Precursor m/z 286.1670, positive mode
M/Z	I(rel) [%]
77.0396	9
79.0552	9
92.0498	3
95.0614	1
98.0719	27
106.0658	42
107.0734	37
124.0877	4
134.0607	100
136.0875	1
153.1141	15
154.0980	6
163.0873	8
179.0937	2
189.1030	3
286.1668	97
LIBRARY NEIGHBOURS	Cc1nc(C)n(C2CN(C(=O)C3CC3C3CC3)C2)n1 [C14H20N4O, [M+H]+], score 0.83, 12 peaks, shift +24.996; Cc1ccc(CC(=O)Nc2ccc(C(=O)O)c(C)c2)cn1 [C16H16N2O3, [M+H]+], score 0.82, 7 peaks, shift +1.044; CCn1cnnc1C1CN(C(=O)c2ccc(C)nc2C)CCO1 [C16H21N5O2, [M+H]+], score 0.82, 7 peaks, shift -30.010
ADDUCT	[M+H]+
CANDIDATE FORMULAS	C7H21ClFN9 (+1.7 ppm), C15H19N5O (+2.7 ppm), C11H24FNO6 (+3.4 ppm), C14H24ClN3O (-3.7 ppm), C15H27NS2 (+4.3 ppm); 14 CHNOPSFCl formulas within 10 ppm
FORMULA	C15H19N5O
FRAGMENTS	153.1141 C7H13N4+; 134.0607 C8H8NO+; 107.0734 C7H9N+; 106.0658 C7H8N+; 98.0719 C4H8N3+
GROUPS	amide, pyridine
NAME	1-[3-(3,5-dimethyl-1H-1,2,4-triazol-1-yl)azetidin-1-yl]-2-(6-methylpyridin-3-yl)ethan-1-one
SMILES	Cc1ccc(CC(=O)N2CC(n3nc(C)nc3C)C2)cn1
INSTRUMENT	Bruker timsTOF Pro 2
COLLISION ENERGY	stepped 20/40/60 eV
CCS	175.4
